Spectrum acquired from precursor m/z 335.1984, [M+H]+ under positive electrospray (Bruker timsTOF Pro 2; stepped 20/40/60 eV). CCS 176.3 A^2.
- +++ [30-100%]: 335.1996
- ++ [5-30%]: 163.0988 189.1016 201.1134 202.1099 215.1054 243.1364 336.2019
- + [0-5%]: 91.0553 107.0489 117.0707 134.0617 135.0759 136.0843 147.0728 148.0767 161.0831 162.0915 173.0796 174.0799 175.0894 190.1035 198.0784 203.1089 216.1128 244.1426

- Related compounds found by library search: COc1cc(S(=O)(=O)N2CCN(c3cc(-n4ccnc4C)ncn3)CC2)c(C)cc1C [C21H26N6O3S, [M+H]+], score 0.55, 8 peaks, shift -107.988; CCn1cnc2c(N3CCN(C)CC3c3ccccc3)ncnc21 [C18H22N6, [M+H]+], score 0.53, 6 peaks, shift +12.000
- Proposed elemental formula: C19H22N6
- Assign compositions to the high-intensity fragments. 243.1364 C12H15N6+; 215.1054 C10H11N6+; 202.1099 C10H12N5+; 189.1016 C9H11N5+
- Deduced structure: c1(N2CCCC2Cc2ccccc2)cc(-n2nc(C)cc2N)ncn1
- Best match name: 1-[6-(2-benzylpyrrolidin-1-yl)pyrimidin-4-yl]-3-methyl-1H-pyrazol-5-amine
